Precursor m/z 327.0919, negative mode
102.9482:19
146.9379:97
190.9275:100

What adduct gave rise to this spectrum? [M-H]-
Candidate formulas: C16H16N4O2S (-0.7 ppm), C11H20O11 (-4.2 ppm), C17H17N2O3P (+4.6 ppm); 34 CHNOPSFCl formulas within 5 ppm
Which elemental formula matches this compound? C16H16N4O2S
Instrument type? Orbitrap ID-X
Energy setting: NCE 20
